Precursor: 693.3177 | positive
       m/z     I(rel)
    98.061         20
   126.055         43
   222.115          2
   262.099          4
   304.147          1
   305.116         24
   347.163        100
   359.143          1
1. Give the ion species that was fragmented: [2M+H]+
2. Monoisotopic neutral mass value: 346.1554
3. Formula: C16H19FN6O2
4. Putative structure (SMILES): CC(C)n1nnnc1-c1ccc(NC(=O)CN2CCCC2=O)cc1F
5. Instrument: Bruker timsTOF Pro 2
6. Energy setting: 40 eV
7. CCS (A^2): 256.3
